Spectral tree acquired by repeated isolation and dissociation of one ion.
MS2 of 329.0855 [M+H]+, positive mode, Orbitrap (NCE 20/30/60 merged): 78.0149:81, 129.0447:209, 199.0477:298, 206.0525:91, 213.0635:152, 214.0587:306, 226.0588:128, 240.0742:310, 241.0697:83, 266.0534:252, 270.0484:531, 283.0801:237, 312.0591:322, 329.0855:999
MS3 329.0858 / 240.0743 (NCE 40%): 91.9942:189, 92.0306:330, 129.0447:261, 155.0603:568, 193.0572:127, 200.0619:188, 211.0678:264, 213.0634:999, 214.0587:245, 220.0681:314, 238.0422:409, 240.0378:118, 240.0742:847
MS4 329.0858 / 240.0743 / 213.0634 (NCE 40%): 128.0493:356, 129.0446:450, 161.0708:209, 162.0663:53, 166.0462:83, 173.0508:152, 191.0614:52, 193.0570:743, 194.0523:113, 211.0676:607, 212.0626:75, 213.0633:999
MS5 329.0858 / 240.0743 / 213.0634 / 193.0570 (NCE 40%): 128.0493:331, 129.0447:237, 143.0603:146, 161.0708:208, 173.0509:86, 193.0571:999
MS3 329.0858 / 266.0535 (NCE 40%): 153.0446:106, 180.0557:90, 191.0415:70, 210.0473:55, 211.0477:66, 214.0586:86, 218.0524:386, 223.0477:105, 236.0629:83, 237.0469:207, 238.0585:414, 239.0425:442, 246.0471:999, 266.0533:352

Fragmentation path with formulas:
C13H12F3N4O3+, minus C2H3NO3 gives C11H9F3N3+, minus CHN gives C10H8F3N2+, minus FH gives C10H7F2N2+
C13H12F3N4O3+, minus CH5NO2 gives C12H7F3N3O+
Question: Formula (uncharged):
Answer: C13H11F3N4O3
Question: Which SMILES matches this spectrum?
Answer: c1cccc2nc(C(F)(F)F)nc(NC(CC(N)=O)C(=O)O)c12
Question: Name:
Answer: 3-carbamoyl-2-{[2-(trifluoromethyl)quinazolin-4-yl]amino}propanoic acid
